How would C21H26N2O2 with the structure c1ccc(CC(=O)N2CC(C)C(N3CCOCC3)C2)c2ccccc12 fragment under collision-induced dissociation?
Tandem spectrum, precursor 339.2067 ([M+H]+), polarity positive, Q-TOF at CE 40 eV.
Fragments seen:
82.065(0.07), 84.082(0.18), 98.097(0.14), 100.075(0.06), 112.078(0.05), 115.054(0.06), 126.092(0.13), 129.103(0.17), 141.071(1.00), 154.123(0.14), 168.103(0.03), 169.108(0.07), 178.097(0.05), 252.139(0.06), 298.165(0.04)
CCS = 256.9
